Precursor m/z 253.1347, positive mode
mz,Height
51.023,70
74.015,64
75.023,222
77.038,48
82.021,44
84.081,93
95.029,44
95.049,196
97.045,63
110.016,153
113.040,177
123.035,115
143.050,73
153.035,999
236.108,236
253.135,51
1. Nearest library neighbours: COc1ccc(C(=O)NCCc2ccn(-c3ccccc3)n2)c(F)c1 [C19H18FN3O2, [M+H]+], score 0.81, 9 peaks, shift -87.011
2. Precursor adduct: [M+H]+
3. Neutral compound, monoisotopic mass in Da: 252.1274
4. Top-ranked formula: C13H17FN2O2
5. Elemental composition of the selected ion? C13H18FN2O2+
6. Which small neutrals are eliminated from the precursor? H3N (ammonia) to 236.108
7. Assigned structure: COc1ccc(C(=O)NCC2(CN)CC2)cc1F
8. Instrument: Orbitrap ID-X, MSn scans merged into one pseudo-MS2
9. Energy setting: stepped or merged NCE 20/30/40/60
